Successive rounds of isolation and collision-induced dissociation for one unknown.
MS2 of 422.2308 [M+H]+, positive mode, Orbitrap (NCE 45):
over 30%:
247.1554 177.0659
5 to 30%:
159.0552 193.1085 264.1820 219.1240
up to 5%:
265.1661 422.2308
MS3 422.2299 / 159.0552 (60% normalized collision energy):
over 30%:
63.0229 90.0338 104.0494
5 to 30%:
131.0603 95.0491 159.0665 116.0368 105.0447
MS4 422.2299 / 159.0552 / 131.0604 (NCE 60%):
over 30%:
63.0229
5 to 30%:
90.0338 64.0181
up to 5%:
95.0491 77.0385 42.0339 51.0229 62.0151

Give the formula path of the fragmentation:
C22H28N7O2+, minus C13H21N5O gives C9H7N2O+, minus CO gives C8H7N2+
Identify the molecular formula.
C22H27N7O2
Tentative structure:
Cc1nc2c(C(=O)NC3CCCN(c4cc(N5CCOCC5)ncn4)C3)cccc2[nH]1
